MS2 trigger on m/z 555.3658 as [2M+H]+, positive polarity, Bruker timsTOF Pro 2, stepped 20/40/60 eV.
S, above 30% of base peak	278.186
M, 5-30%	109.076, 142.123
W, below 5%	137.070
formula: C15H23N3O2
fragments: 278.186 C15H24N3O2+, 142.123 C8H16NO+, 109.076 C6H9N2+
groups: amide; morpholine; pyrazole
smiles: Cc1n[nH]c(C)c1CC(=O)N1CCOCC1C1CCC1
